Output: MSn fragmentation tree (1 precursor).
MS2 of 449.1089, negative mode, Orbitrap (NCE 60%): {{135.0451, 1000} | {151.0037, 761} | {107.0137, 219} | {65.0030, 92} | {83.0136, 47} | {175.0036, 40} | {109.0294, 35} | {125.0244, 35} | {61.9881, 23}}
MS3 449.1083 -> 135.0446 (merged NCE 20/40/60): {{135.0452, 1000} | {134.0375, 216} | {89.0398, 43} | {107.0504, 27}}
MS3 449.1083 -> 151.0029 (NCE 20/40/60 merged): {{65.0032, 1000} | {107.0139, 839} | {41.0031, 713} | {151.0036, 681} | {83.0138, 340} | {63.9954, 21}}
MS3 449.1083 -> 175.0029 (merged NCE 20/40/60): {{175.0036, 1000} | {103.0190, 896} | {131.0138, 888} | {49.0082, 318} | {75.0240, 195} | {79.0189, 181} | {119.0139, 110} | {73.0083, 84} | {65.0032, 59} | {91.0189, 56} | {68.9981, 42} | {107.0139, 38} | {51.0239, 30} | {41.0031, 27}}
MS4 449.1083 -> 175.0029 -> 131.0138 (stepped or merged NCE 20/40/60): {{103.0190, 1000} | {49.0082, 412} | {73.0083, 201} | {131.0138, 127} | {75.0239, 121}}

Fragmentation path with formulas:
C21H21O11- -(C13H14O9)-> C8H7O2-
C21H21O11- -(C14H18O7)-> C7H3O4-
C21H21O11- -(C12H18O7)-> C9H3O4- -(CO2)-> C8H3O2-
Question: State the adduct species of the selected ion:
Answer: [M-H]-
Question: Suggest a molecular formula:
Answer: C21H22O11
Question: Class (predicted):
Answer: Flavonoid glycosides
Question: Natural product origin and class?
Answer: Shikimates and Phenylpropanoids; Flavonoids
Question: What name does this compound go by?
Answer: Eriodictyol-7-O-glucoside
Question: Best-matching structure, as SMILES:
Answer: O=C1CC(c2ccc(O)c(O)c2)Oc2cc(OC3OC(CO)C(O)C(O)C3O)cc(O)c21
